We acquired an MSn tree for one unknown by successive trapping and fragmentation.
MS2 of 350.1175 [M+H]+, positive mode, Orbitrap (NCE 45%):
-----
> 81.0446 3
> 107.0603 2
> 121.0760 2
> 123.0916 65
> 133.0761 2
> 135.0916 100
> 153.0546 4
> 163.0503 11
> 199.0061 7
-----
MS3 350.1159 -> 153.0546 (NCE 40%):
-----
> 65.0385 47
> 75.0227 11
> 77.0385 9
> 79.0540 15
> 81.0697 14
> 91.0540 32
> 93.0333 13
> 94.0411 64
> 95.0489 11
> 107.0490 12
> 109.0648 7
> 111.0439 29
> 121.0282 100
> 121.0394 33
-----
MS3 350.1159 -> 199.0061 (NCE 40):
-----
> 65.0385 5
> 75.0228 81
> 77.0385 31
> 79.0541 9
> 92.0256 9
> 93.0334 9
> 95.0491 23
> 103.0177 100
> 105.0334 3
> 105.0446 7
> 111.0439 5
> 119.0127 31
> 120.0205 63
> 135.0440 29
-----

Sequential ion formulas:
C16H20N3O4S+ -(C8H13N3)-> C8H7O4S+
What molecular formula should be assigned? C16H19N3O4S
Predicted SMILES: COC(=O)c1ccc(S(=O)(=O)NCc2cnn3c2CCCC3)cc1
